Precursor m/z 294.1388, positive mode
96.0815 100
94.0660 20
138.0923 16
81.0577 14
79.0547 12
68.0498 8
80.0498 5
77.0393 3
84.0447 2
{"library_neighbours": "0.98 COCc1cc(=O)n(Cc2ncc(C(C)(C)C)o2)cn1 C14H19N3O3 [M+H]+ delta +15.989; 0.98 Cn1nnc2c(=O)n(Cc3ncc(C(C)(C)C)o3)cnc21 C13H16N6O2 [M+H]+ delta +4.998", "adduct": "[M+H]+", "candidate_formulas": "C13H19N5OS (+1.7 ppm), C10H20FN5O2S (-2.2 ppm), C10H23N5OS2 (-9.8 ppm); 22 CHNOPSFCl formulas within 10 ppm", "formula": "C13H19N5OS", "precursor_ion": "C13H20N5OS+", "fragments": "138.0923 C8H12NO+; 96.0815 C6H10N+; 94.0660 C6H8N+", "rdbe": "7", "smiles": "CC(C)(C)c1cnc(CSc2nnc(N)n2C2CC2)o1", "instrument": "Bruker timsTOF Pro 2", "collision_energy": "40 eV", "ccs": "173.0"}
